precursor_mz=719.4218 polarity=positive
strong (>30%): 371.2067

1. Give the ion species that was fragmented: [2M+Na]+
2. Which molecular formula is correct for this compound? C18H28N4O3
3. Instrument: Bruker timsTOF Pro 2
4. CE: 20/40/60 eV combined
5. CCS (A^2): 276.1
